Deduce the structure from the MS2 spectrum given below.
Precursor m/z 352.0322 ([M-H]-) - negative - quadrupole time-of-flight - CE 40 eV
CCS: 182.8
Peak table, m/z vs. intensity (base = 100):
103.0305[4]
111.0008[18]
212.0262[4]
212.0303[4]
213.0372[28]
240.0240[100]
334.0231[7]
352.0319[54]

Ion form [M-H]-; neutral M computed as 352.0322 + 1.0073 = 353.0395.
123 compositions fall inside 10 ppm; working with C18H12ClN3OS (+1.5 ppm; RDBE 14).
Assign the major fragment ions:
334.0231 C18H9ClN3S-, loss of water (H2O)
240.0240 C12H6N3OS-, loss of C6H5Cl
111.0008 C6H4Cl-, loss of C12H7N3OS
Here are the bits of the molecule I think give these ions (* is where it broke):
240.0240 *C(=O)Nc1c(-c2cccs2)nc2ccccn12
111.0008 *c1ccc(Cl)cc1
We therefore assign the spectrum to O=C(Nc1c(-c2cccs2)nc2ccccn12)c1ccc(Cl)cc1, a compound of formula C18H12ClN3OS.
